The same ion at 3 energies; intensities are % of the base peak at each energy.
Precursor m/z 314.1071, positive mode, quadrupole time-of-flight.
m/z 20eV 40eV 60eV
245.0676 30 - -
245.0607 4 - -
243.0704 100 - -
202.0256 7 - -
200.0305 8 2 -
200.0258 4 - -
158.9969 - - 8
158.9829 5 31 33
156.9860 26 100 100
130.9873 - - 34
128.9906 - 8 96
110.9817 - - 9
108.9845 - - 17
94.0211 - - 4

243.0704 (C11H13ClFN2O+) is most intense at low collision energy but is overtaken by 156.9860 (C7H3ClFO+) at high collision energy.
{"adduct": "[M+H]+", "formula": "C14H17ClFN3O2", "smiles": "CCNC(=O)N1CCN(C(=O)c2cc(Cl)ccc2F)CC1"}
